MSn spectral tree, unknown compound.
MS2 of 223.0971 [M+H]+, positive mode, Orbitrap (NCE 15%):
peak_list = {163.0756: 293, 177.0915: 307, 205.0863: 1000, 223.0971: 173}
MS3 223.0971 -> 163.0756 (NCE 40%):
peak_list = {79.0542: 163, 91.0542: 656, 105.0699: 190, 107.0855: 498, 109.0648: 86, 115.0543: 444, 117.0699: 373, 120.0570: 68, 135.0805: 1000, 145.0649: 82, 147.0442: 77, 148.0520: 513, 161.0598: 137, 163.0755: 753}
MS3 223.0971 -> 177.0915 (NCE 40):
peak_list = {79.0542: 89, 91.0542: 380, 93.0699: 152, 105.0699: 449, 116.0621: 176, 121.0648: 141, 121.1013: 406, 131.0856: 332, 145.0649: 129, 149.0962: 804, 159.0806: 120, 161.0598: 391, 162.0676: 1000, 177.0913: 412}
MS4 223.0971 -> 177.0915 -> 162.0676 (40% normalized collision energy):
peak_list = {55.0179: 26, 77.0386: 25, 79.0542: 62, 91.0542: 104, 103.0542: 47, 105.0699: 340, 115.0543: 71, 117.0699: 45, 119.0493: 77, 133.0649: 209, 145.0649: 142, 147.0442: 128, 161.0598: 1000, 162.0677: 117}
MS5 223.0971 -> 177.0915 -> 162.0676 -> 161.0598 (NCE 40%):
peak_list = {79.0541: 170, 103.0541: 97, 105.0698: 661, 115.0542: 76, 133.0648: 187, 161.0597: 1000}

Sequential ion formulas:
C12H15O4+ -(C2H4O2)-> C10H11O2+
C12H15O4+ -(CH2O2)-> C11H13O2+ -(CH3)-> C10H10O2+ -(H)-> C10H9O2+
{"formula": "C12H14O4", "class": "Organoheterocyclic compounds > Azaphilones", "smiles": "CC1=CC2=C(C)C(=O)C(C)(O)C(O)C2=CO1"}
